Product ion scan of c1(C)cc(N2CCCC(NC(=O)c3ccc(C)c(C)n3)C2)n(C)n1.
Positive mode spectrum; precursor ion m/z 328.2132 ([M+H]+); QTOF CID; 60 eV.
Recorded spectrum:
Ion m/z;Intensity (%);label
77.040;46;C6H5+
79.055;42;
80.051;19;C5H6N+
83.061;34;C4H7N2+
95.061;32;C5H7N2+
106.066;100;C7H8N+
107.049;18;
109.077;29;C6H9N2+
110.072;45;C5H8N3+
122.072;72;C6H8N3+
124.088;63;C6H10N3+
134.072;17;C7H8N3+
148.087;25;C8H10N3+
150.104;44;C8H12N3+
162.103;34;C9H12N3+
178.135;21;C10H16N3+
